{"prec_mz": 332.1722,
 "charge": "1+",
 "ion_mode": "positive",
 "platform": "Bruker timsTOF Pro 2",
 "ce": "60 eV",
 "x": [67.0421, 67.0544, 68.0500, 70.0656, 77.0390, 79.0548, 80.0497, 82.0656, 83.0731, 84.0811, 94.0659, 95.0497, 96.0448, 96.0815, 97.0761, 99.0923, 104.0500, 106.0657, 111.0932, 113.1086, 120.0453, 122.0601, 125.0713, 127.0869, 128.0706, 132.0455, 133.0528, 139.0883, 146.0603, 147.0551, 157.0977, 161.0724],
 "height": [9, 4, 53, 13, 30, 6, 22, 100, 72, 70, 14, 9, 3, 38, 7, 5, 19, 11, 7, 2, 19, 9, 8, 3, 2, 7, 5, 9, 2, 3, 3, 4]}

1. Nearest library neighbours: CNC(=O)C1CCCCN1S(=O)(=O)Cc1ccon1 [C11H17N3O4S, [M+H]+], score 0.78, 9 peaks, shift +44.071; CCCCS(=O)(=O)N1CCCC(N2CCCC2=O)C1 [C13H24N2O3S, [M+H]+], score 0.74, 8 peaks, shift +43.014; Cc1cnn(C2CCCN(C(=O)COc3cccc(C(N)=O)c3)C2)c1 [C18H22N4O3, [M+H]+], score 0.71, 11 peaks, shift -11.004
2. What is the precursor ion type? [M+H]+
3. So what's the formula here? C16H21N5O3
4. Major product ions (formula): 104.0500 C7H6N+, 96.0815 C6H10N+, 84.0811 C5H10N+, 83.0731 C5H9N+, 82.0656 C5H8N+, 80.0497 C5H6N+, 77.0390 C6H5+, 68.0500 C4H6N+
5. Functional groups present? amide; carbamate; benzene ring; piperidine
6. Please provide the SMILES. CCOC(=O)NC1CCCN(C(=O)Cn2nnc3ccccc32)C1
